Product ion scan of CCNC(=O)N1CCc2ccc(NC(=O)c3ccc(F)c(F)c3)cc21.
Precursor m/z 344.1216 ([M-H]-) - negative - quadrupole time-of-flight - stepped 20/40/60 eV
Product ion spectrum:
<peak_list>
  <peak mz="73.0089" relInt="3"/>
  <peak mz="93.0150" relInt="12"/>
  <peak mz="113.0210" relInt="32"/>
  <peak mz="157.0414" relInt="17"/>
  <peak mz="159.0566" relInt="32"/>
  <peak mz="271.0689" relInt="4"/>
  <peak mz="273.0850" relInt="100"/>
  <peak mz="344.1216" relInt="95"/>
</peak_list>
